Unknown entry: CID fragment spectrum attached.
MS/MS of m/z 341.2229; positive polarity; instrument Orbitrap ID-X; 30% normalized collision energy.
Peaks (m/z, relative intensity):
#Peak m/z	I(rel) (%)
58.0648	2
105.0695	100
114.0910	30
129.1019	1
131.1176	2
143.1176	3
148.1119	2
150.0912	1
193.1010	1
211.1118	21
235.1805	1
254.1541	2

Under [M+H]+, neutral M equals 341.2229 - 1.0073 = 340.2156 Da.
Searched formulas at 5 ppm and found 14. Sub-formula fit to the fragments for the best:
C21H28N2O2 +1.6 ppm, 100%
C18H29FN2O3 -1.8 ppm, 87%
C16H29ClN6 +4.1 ppm, 78%
Top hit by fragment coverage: C21H28N2O2 [+1.6 ppm, RDBE 9]
Product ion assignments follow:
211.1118 C15H15O+, loss of C6H14N2O
114.0910 C6H12NO+, loss of C15H17NO
105.0695 C8H9+, loss of C13H20N2O2
Proposed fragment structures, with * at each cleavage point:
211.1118 *Cc1ccccc1OCc1ccc(C)cc1
114.0910 *CCN1CCOCC1
105.0695 *Cc1ccc(C)cc1
So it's Cc1ccc(COc2ccccc2CNCCN2CCOCC2)cc1, which fits C21H28N2O2.
